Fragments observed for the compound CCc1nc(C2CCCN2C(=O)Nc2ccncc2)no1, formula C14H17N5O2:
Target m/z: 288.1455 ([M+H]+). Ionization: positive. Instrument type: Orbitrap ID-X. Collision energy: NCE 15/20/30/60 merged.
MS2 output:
- high (above 30% of base peak): 121.0398 [C6H5N2O+] / 168.1132 [C8H14N3O+] / 70.0651 [C4H8N+] / 288.1457 [C14H18N5O2+]
- mid (5-30%): 57.0336
- low (below 5%): 68.0495 [C4H6N+] / 95.0605 [C5H7N2+] / 96.0446 [C5H6NO+]
